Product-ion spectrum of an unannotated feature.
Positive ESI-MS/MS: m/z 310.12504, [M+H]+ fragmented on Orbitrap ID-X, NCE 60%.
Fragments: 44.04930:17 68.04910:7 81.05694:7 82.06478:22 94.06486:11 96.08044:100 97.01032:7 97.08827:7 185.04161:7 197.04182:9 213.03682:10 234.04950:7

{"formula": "C19H19NOS", "smiles": "CN1CCC(=C2c3ccccc3CC(=O)c3sccc32)CC1", "name": "ketotifen"}
